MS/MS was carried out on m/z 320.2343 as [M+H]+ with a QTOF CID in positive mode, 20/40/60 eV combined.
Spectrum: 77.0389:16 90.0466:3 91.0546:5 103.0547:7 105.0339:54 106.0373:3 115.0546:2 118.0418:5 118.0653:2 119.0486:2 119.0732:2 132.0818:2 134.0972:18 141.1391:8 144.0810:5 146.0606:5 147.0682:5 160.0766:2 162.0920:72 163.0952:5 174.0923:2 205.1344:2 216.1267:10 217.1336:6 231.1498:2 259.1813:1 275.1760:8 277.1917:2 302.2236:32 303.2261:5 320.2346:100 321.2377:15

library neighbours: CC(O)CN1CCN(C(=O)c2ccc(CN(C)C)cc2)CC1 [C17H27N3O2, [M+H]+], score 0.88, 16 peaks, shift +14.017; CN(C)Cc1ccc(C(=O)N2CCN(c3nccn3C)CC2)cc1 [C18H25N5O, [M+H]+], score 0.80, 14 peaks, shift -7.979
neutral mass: 319.2260
candidate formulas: C11H29N9S (+1.1 ppm), C16H34NO3P (-1.9 ppm), C18H29N3O2 (+3.3 ppm), C13H27F2N7 (-8.1 ppm); 10 CHNOPSFCl formulas within 10 ppm
formula: C18H29N3O2
neutral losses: H2O (water) to 302.2236
diagnostic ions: 105.0339 = benzoyl, 77.0389 = phenyl
smiles: CN(C)Cc1ccc(C(=O)N2CCN(CC(C)(C)O)CC2)cc1
name: 1-(4-{4-[(dimethylamino)methyl]benzoyl}piperazin-1-yl)-2-methylpropan-2-ol
